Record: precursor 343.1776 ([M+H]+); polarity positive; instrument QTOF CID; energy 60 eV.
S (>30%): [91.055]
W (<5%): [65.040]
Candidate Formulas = C16H27N2O4P (-1.5 ppm), C18H22N4O3 (+3.3 ppm), C15H32ClO4P (-6.9 ppm); 47 CHNOPSFCl formulas within 10 ppm
Formula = C18H22N4O3
Fragments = 91.055 C7H7+
Smiles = c1ccc(COCC(=O)N2CC(C(N)=O)C(c3cnn(C)c3)C2)cc1
Name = (3R,4S)-1-[2-(benzyloxy)acetyl]-4-(1-methyl-1H-pyrazol-4-yl)pyrrolidine-3-carboxamide
